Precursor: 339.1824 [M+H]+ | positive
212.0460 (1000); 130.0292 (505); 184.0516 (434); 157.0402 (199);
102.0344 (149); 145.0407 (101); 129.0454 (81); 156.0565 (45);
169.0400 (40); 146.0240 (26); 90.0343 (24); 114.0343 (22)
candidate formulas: C19H22N4O2 (+2.5 ppm), C15H27FO7 (+3.1 ppm), C14H28FN2O4P (-5.8 ppm); 38 CHNOPSFCl formulas within 10 ppm
formula: C19H22N4O2
fragments: 212.0460 C11H6N3O2+; 184.0516 C10H6N3O+; 169.0400 C10H5N2O+; 156.0565 C9H6N3+
smiles: CCC1CCCN(C(=O)c2c[nH]n3c2nc(=O)c2ccccc23)CC1
instrument: Bruker timsTOF Pro 2
collision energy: 60 eV
ccs: 179.0
